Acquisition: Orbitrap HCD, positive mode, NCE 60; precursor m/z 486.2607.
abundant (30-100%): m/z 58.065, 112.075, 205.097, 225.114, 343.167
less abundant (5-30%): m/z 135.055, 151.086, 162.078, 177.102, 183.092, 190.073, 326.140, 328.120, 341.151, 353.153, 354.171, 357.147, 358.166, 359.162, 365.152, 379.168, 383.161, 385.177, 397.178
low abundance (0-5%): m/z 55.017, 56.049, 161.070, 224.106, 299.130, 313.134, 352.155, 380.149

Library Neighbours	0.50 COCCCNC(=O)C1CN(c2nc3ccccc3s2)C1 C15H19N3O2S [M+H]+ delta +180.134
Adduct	[M+H]+
Candidate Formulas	C19H35N9O4S (+0.3 ppm), C27H31N7O2 (-1.0 ppm), C16H33F2N9O6 (+2.5 ppm), C24H37F6NS (-3.4 ppm); 74 CHNOPSFCl formulas within 5 ppm
Formula	C27H31N7O2
Groups	amide, methoxy, secondary amine, aniline nitrogen, benzene ring, indole, pyrimidine
Smiles	C=CC(=O)Nc1cc(Nc2nccc(-c3cn(C)c4ccccc34)n2)c(OC)cc1N(C)CCNC
